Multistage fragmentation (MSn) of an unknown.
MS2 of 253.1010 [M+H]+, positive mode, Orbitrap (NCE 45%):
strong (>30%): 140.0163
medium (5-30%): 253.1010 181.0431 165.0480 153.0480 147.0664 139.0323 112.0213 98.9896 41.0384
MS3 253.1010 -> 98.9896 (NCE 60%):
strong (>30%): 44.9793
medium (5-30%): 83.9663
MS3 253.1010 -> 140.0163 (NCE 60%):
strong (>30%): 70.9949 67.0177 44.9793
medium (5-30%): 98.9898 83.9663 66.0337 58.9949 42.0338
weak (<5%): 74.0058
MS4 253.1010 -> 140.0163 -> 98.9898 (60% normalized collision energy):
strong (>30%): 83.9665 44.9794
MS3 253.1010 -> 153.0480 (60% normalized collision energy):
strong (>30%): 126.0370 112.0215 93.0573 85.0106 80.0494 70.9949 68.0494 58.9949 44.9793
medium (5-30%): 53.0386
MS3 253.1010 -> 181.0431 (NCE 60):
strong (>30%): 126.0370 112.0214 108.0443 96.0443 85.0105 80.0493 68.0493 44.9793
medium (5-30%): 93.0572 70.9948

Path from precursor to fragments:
C12H17N2O2S+ -(C6H11NO)-> C6H6NOS+ -(C2H3N)-> C4H3OS+
C12H17N2O2S+ -(C5H8O2)-> C7H9N2S+
C12H17N2O2S+ -(C4H8O)-> C8H9N2OS+
Formula: C12H16N2O2S
Smiles: Cc1nsc(C)c1C(=O)N(C1CC1)C1COC1
